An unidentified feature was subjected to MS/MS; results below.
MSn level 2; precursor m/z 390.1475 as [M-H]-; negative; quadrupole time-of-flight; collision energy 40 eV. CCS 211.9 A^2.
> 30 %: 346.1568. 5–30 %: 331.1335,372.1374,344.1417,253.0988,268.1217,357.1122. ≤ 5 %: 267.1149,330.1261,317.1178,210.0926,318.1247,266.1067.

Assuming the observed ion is [M-H]-, M is 390.1475 + 1.0073 = 391.1548 Da.
Within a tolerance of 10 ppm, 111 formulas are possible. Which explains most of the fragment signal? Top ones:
C20H26NO5P -0.2 ppm, 99%
C15H21N9O2S +2.3 ppm, 99%
C22H21N3O4 +4.0 ppm, 100%
Candidate C22H21N3O4 preferred (+4.0 ppm, RDBE 14); candidates such as C20H26NO5P achieve the same coverage only with more heteroatom kinds.
Subformula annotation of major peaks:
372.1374 C22H18N3O3-, loss of water (H2O)
346.1568 C21H20N3O2-, loss of carbon dioxide (CO2)
344.1417 C21H18N3O2-, loss of formic acid (or H2O + CO) (CH2O2)
268.1217 C16H16N2O2-, loss of C6H4NO2
253.0988 C15H13N2O2-, loss of C7H7NO2
Rough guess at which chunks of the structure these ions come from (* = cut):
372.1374 *C(=O)CCc1c(C)nc(C=Cc2ccc(Oc3cccnc3)c(C)c2)[nH]c1=O
346.1568 *CCc1c(C)nc(C=Cc2ccc(Oc3cccnc3)c(C)c2)[nH]c1=O
344.1417 *CCc1c(C)nc(C=Cc2ccc(Oc3cccnc3)c(C)c2)[nH]c1=O
268.1217 *CCc1c(C)nc(C=Cc2ccc(O*)c(C)c2)[nH]c1=O
Conclusion: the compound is Cc1cc(C=Cc2nc(C)c(CCC(=O)O)c(=O)[nH]2)ccc1Oc1cccnc1, formula C22H21N3O4.
